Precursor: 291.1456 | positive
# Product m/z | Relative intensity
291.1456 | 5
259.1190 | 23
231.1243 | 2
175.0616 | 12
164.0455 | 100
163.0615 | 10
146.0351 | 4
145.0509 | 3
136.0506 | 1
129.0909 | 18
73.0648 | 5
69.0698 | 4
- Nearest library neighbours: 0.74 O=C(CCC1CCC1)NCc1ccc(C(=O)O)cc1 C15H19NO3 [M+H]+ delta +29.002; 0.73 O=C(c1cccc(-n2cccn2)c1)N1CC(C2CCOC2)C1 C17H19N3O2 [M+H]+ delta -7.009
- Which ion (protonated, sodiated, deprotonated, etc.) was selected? [M+H]+
- Formulas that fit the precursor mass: C14H18N4O3 (+1.5 ppm), C12H20F2N4S (+2.2 ppm), C11H19FN4O4 (-2.4 ppm), C12H23N2O4P (-4.2 ppm), C9H19ClN8O (+4.4 ppm); 10 CHNOPSFCl formulas within 5 ppm
- Molecular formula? C14H18N4O3
- Assign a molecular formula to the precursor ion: C14H19N4O3+
- Neutral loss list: CH4O (methanol) to 259.1190
- Proposed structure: c1cnc2nc[nH]c2c1C(=O)NCCC(C)(C)C(=O)OC
- MS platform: Orbitrap ID-X
- Collision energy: NCE 30%
